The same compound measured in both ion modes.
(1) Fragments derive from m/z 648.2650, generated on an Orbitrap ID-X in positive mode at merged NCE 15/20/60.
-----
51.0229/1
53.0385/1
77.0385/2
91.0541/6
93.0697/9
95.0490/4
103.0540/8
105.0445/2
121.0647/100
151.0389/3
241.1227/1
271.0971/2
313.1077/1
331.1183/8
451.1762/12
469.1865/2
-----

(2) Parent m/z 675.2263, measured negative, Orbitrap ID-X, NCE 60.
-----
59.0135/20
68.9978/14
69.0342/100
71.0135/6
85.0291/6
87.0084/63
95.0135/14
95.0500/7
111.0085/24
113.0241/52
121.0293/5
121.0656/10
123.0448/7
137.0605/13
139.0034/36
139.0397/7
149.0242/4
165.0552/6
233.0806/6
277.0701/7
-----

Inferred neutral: 630.2312 from 648.2650 as [M+NH4]+, 630.2281 from 675.2263 as [M+HCOO]-
- Candidate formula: C32H38O13
- Can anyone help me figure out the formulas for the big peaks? from the [M+NH4]+ precursor, 451.1762 C26H27O7+; 331.1183 C18H19O6+; 121.0647 C8H9O+; 103.0540 C8H7+; 93.0697 C7H9+
- SMILES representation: CC=C1C(OC2OC(CO)C(O)C(O)C2O)OC=C(C(=O)OCCc2ccc(O)cc2)C1CC(=O)OCCc1ccc(O)cc1
